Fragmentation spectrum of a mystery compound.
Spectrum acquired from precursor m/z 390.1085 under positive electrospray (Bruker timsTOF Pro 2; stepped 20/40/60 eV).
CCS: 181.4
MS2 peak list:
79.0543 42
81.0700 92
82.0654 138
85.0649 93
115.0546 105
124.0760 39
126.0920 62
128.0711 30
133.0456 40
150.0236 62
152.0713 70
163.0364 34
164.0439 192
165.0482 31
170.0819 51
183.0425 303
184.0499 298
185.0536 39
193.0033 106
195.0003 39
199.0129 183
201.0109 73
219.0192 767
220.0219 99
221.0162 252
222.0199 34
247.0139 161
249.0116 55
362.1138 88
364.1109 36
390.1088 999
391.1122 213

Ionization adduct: [M+H]+. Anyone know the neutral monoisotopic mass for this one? 389.1006. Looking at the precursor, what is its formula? C18H20ClF3NO3+. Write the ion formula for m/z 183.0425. C10H6F3+. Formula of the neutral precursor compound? C18H19ClF3NO3. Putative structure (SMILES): O=C(O)CC1CCN(C(=O)C2(c3cc(C(F)(F)F)ccc3Cl)CC2)CC1.
